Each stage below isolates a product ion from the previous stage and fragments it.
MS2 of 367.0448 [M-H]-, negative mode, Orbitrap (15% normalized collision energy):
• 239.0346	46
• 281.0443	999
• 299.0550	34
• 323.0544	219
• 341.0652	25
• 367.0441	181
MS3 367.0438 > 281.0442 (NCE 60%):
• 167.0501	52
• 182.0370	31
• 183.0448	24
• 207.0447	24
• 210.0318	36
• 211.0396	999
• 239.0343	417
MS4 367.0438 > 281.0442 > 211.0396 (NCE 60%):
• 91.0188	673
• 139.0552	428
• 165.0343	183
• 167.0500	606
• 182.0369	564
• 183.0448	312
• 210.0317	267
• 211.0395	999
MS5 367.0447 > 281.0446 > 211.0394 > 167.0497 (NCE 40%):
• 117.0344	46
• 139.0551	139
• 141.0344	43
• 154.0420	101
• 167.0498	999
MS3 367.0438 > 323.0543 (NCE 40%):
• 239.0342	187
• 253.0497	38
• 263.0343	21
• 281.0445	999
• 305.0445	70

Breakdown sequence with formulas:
C19H11O8- -(C3H2O3)-> C16H9O5-
C19H11O8- -(CO2)-> C18H11O6-
Question: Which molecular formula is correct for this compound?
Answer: C19H12O8
Question: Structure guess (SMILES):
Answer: CC(=O)Oc1cccc2c1C(=O)c1c(OC(C)=O)cc(C(=O)O)cc1C2=O
Question: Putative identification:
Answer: Diacerein
